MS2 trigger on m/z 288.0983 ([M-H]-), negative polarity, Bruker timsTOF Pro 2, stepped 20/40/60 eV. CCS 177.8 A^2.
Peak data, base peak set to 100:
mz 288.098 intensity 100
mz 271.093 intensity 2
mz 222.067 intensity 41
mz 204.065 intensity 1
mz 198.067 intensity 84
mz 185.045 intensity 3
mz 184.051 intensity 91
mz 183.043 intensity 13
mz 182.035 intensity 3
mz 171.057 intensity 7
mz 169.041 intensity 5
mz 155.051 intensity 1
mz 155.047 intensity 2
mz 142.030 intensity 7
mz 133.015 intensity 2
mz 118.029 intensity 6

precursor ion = C14H14N3O4-
formula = C14H15N3O4
rdbe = 9
smiles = o1c2ccccc2c2ncnc(NCC(O)(CO)CO)c12
